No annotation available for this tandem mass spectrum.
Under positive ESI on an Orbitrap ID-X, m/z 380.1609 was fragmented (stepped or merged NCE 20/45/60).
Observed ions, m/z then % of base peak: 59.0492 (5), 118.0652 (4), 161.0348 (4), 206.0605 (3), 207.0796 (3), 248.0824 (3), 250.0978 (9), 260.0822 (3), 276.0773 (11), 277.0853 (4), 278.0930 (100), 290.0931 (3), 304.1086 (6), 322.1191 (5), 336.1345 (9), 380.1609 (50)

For [M+H]+ the neutral molecule weighs 380.1609 - 1.0073 = 379.1536.
Searched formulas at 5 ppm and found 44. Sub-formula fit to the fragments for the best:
C12H23FN7O4P +0.8 ppm, 95%
C21H21N3O4 +1.1 ppm, 100%
C11H19F2N9O4 +2.2 ppm, 96%
C13H25N5O6S +2.8 ppm, 98%
Rather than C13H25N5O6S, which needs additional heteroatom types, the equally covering C21H21N3O4 is selected (+1.1 ppm, RDBE 13).
Explained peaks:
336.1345 C19H18N3O3+, loss of C2H4O
322.1191 C18H16N3O3+, loss of C3H6O
304.1086 C18H14N3O2+, loss of C3H8O2
278.0930 C16H12N3O2+, loss of C5H10O2
276.0773 C16H10N3O2+, loss of C5H12O2
260.0822 C16H10N3O+, loss of C5H12O3
250.0978 C15H12N3O+, loss of C6H10O3
118.0652 C8H8N+, loss of C13H14N2O4
59.0492 C3H7O+, loss of C18H15N3O3
Chemical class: Diazanaphthalenes / Benzodiazines
Spectrum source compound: C#Cc1cccc(Nc2ncnc3cc(OCCOC)c(OCCO)cc23)c1, C21H21N3O4.
